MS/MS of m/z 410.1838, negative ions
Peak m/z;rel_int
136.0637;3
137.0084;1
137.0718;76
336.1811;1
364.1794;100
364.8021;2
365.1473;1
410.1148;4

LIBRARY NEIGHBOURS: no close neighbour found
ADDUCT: [M+HCOO]-
CANDIDATE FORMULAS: C12H25ClFN9O (+0.4 ppm), C20H23N5O2 (+1.2 ppm), C15H24ClN9 (+3.5 ppm), C19H28ClN3O2 (-3.9 ppm), C12H28ClN9S (-5.7 ppm); 42 CHNOPSFCl formulas within 10 ppm
FORMULA: C20H23N5O2
FRAGMENTS: 364.1794 C20H22N5O2-; 137.0718 C7H9N2O-
NEUTRAL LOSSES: CH2O2 (formic acid from the adduct) to 364.1794
SMILES: Cc1n[nH]c(C)c1C1COCCN1C(=O)c1ccc(-n2nccc2C)cc1
NAME: 3-(3,5-dimethyl-1H-pyrazol-4-yl)-4-[4-(5-methyl-1H-pyrazol-1-yl)benzoyl]morpholine
INSTRUMENT: Bruker timsTOF Pro 2
COLLISION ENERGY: 20 eV
CCS: 197.0
